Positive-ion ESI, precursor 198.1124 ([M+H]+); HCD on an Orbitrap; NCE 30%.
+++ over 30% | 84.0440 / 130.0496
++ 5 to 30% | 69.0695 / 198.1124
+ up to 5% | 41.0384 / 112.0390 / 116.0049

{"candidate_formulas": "C10H15NO3 (-0.4 ppm), C8H17F2NS (+0.7 ppm), C5H16ClN5O (+4.0 ppm)", "formula": "C10H15NO3", "fragments": "130.0496 C5H8NO3+; 84.0440 C4H6NO+; 69.0695 C5H9+", "rdbe": "4", "smiles": "O=C(O)C1CC(=O)N(C2CCCC2)C1"}
